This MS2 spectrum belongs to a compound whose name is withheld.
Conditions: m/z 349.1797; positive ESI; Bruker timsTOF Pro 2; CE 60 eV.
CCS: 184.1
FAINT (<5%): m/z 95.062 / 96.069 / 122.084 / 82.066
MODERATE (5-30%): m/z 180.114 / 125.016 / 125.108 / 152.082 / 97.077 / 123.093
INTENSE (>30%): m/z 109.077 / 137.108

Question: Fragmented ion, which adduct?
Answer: [M+H]+
Question: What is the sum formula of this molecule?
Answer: C18H25ClN4O
Question: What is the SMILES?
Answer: CCN(Cc1ccccc1Cl)C(=O)NCc1c(C)nn(CC)c1C
